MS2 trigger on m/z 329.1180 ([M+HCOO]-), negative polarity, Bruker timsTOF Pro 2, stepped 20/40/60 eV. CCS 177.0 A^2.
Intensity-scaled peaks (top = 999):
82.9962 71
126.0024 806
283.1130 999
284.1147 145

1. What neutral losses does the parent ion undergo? CH2O2 (formic acid from the adduct) to 283.1130
2. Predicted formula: C13H20N2O3S
3. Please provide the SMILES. COC(CNC(=O)c1cc(C(N)=O)cs1)C(C)(C)C
